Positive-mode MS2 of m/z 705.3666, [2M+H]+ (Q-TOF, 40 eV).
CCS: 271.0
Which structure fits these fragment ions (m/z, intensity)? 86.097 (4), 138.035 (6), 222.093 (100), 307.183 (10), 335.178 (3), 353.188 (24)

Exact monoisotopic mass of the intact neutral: 352.1798
Top-ranked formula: C18H25FN2O4
Precursor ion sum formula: C36H51F2N4O8+
Degrees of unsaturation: 7
Resolved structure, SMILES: CCC(C)C(NC(=O)c1ccc(NC(=O)CC(C)C)c(F)c1)C(=O)O
